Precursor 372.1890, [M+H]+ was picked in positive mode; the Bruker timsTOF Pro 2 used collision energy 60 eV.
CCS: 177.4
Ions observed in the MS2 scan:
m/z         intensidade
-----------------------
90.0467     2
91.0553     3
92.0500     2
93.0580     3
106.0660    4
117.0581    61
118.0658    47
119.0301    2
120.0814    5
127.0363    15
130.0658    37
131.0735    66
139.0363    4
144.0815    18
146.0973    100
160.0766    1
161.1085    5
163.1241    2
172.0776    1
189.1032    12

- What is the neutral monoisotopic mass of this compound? 371.1809
- Best-matching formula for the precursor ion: C21H24F2N3O+
- What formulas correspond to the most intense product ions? 189.1032 C11H13N2O+; 139.0363 C8H5F2+; 127.0363 C7H5F2+
- State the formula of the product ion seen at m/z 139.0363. C8H5F2+
- Which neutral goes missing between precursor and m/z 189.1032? C10H11F2N
- Identify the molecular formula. C21H23F2N3O
- how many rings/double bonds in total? 11
- Groups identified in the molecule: urea, benzene ring, pyridine, piperidine, aryl fluoride
- Structure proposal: O=C(NCC1(c2ccc(F)cc2F)CC1)N1CCC(c2ccccn2)CC1
